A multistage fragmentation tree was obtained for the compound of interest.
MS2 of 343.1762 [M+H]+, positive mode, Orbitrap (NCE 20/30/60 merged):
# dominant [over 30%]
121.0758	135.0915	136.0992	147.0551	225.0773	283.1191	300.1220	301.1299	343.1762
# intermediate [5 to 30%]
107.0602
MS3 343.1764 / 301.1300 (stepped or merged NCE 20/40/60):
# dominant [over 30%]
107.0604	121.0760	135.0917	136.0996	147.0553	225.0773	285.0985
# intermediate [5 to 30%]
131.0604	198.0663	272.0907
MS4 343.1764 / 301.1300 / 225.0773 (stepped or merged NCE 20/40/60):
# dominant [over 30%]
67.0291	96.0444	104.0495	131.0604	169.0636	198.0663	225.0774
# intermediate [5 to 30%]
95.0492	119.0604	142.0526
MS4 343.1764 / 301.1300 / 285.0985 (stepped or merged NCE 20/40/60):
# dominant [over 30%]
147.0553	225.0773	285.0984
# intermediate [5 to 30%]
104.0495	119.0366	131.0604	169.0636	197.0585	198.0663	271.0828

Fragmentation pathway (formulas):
C18H23N4O3+, minus C3H6 gives C15H17N4O3+, minus C3H8O2 gives C12H9N4O+
C18H23N4O3+, minus C3H6 gives C15H17N4O3+, minus CH4 gives C14H13N4O3+
Suggest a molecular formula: C18H22N4O3. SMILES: CCN(c1ccc(NC(=O)c2cnc(C(=O)OC)cn2)cc1)C(C)C.
